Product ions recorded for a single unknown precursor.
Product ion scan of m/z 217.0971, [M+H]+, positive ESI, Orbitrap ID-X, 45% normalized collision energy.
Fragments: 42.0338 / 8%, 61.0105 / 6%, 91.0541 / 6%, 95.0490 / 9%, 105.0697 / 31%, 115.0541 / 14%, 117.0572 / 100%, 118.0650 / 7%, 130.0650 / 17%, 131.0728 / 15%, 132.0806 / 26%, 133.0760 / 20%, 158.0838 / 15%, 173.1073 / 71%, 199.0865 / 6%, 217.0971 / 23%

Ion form [M+H]+; neutral M computed as 217.0971 - 1.0073 = 216.0898.
The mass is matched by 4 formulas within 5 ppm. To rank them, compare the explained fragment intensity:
C12H12N2O2 -0.3 ppm, 98%
C7H13ClN6 +3.7 ppm, 4%
C7H15F3N2S -4.5 ppm, 4%
C9H16ClF3 +2.6 ppm, 0%
m/z 173.1073 cannot arise from C7H13ClN6, but from C12H12N2O2 it is readily C11H13N2+.
The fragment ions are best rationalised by C12H12N2O2 (delta -0.3 ppm, RDBE 8).
Main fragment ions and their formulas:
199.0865 C12H11N2O+, loss of water (H2O)
173.1073 C11H13N2+, loss of carbon dioxide (CO2)
158.0838 C10H10N2+, loss of C2H3O2
Which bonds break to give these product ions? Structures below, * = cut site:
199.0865 *C(=O)c1c(C)nn(-c2ccccc2)c1C
173.1073 *c1c(C)nn(-c2ccccc2)c1C
The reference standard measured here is 3,5-Dimethyl-1-phenyl-1H-pyrazole-4-carboxylic acid, C12H12N2O2, Cc1nn(-c2ccccc2)c(C)c1C(=O)O.
